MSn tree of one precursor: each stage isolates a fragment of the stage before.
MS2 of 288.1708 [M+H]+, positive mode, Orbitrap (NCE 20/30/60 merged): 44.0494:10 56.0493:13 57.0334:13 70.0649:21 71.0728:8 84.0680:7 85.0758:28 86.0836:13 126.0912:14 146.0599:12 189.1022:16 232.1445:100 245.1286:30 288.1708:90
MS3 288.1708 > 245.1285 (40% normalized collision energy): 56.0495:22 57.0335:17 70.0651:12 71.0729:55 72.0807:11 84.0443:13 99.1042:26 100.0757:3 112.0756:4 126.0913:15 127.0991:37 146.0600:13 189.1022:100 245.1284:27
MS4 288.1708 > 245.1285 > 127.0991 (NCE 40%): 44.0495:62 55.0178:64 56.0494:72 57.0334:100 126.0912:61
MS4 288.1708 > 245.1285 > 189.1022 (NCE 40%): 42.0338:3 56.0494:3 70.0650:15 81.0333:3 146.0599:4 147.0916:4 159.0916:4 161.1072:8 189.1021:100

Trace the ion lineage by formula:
C16H22N3O2+ -(C2H5N)-> C14H17N2O2+ -(C7H4NO)-> C7H13NO+
C16H22N3O2+ -(C2H5N)-> C14H17N2O2+ -(C3H4O)-> C11H13N2O+
Question: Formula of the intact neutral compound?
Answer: C16H21N3O2
Question: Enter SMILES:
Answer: CCC(=O)N1CCN(CCOc2ccccc2C#N)CC1
